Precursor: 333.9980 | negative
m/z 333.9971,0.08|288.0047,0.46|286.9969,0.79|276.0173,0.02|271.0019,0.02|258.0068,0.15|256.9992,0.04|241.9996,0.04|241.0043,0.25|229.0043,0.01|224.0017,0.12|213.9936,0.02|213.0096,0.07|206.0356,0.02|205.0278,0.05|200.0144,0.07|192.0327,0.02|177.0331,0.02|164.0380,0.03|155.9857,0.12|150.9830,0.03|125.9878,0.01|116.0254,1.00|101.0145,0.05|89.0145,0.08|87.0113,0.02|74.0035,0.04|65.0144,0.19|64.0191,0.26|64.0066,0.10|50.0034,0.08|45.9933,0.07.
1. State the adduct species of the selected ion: [M-H]-
2. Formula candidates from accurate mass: C8H10ClF3N3O4P (+1.0 ppm), C12H6ClN5O5 (-1.4 ppm), C7H15Cl2N5O2S2 (+2.6 ppm), C12H7FN5O2PS (+3.2 ppm), C9H7ClFN5O6 (-4.8 ppm); 47 CHNOPSFCl formulas within 5 ppm
3. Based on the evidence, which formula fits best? C12H6ClN5O5
4. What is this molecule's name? HIF-2alpha-IN-3
5. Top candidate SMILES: O=[N+]([O-])c1cc(Nc2ccc3nonc3c2[N+](=O)[O-])ccc1Cl
6. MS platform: Orbitrap ID-X, MSn scans merged into one pseudo-MS2
7. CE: stepped or merged NCE 20/30/40/60
